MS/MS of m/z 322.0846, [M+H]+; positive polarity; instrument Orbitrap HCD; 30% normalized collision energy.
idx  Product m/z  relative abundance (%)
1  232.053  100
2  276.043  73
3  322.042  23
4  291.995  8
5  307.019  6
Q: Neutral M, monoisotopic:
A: 321.0768
Q: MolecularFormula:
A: C16H16ClNO4
Q: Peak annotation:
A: 276.043 C14H11ClNO3+; 232.053 C13H11ClNO+
Q: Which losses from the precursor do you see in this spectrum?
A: C2H6O (ethanol) to 276.043
Q: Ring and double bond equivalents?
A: 9
Q: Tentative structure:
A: CCOC(=O)c1cc(-c2cc(Cl)ccc2C(=O)O)n(C)c1C
